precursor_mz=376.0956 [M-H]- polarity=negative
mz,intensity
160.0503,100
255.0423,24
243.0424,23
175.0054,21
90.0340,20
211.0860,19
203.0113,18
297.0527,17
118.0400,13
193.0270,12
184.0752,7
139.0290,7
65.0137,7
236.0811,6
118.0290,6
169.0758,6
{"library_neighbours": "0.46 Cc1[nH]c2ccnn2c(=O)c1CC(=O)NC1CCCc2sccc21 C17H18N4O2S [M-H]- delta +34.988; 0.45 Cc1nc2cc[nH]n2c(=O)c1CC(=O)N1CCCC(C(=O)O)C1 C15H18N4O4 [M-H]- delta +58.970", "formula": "C20H16ClN5O", "fragments": "255.0423 C13H8ClN4-, 243.0424 C12H8ClN4-, 160.0503 C8H6N3O-", "smiles": "O=C1CCCC2=C1C(c1ccccc1Cl)N1NC(c3ccncc3)=NC1=N2", "instrument": "Orbitrap ID-X", "collision_energy": "NCE 60"}
